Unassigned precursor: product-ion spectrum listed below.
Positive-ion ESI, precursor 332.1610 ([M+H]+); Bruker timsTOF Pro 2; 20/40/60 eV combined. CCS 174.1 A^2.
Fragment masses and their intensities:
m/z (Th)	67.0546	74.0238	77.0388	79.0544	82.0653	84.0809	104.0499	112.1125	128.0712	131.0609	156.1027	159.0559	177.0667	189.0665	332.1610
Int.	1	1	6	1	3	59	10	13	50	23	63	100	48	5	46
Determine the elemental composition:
C17H21N3O4
Translate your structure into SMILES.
CCOC(=O)N1CCC(OC(=O)c2cn3ccc(C)cc3n2)CC1
